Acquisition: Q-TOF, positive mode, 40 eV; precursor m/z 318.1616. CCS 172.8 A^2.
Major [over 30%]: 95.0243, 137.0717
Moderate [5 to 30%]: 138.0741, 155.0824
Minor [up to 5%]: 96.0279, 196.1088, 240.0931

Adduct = [M+H]+
Neutral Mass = 317.1540
Formula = C17H20FN3O2
Fragments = 95.0243 C4H3N2O+
Smiles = CC(C)n1cnc(C(=O)N2CC(O)CC2c2ccc(F)cc2)c1
